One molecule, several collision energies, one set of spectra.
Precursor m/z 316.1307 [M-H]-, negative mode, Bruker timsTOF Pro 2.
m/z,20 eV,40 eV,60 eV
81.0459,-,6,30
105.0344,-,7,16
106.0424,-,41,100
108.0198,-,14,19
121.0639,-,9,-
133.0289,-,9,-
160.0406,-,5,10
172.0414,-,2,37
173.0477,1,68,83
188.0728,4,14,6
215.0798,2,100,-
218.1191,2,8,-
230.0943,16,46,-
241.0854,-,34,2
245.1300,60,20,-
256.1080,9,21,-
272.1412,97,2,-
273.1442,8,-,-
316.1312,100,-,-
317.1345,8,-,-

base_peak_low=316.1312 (C16H18N3O4-); base_peak_high=106.0424 (C5H4N3-)
Elemental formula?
C16H19N3O4
Proposed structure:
c1(NC(=O)c2ccc(C)c(OC)c2)cnn(C(C)(C)C(=O)O)c1
